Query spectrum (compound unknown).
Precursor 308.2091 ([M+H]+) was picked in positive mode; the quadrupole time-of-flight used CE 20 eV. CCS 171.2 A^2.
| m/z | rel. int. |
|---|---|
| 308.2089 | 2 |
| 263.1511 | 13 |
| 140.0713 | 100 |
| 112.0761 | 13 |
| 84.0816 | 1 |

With [M+H]+ as the ion type, we get M = 308.2091 - 1.0073 = 307.2018.
Elemental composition C15H25N5O2 (+3.3 ppm, RDBE 6), picked from 10 formulas within 10 ppm.
Working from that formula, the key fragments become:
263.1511 C13H19N4O2+, loss of dimethylamine or ethylamine (C2H7N)
140.0713 C7H10NO2+, loss of C8H16N4
112.0761 C6H10NO+, loss of C9H16N4O
Substructures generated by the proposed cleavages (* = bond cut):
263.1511 *C(CNC(=O)CN1CCCCC1=O)c1cnn(C)c1
140.0713 *C(=O)CN1CCCCC1=O
112.0761 *CN1CCCCC1=O
All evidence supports C15H25N5O2 with the connectivity N(C)(C)C(CNC(=O)CN1CCCCC1=O)c1cnn(C)c1.
